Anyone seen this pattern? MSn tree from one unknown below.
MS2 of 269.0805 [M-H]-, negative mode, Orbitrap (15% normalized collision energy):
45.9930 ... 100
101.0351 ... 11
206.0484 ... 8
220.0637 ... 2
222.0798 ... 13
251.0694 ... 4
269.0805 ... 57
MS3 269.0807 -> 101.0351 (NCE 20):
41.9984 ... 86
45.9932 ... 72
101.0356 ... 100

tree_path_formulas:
C11H14ClN4O2- -(C8H9ClN2)-> C3H5N2O2-
- Elemental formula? C11H15ClN4O2
- SMILES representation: CCN(Cc1ccc(Cl)nc1)C(=C[N+](=O)[O-])NC
- Identify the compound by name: Nitenpyram
